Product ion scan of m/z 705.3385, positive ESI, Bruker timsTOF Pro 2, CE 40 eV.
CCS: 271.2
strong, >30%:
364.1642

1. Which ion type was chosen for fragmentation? [2M+Na]+
2. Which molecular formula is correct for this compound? C19H23N3O3
3. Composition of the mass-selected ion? C38H46N6NaO6+
4. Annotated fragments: 364.1642 C19H23N3NaO3+
